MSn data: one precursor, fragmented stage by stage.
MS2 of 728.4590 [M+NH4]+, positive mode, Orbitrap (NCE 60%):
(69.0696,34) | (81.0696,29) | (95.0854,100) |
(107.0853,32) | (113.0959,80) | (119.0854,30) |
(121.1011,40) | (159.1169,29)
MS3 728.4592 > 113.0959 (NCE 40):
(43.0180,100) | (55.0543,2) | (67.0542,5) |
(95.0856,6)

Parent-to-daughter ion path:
C38H66NO12+ -(C31H53NO11)-> C7H13O+
1. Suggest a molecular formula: C38H62O12
2. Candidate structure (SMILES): CC(=O)OC1CC2(C)C3CC=C4C(CC(OC5OC(CO)C(O)C(O)C5O)C(O)C4(C)C)C3(C)CCC2(C)C1C(C)(O)C(=O)CCC(C)(C)O
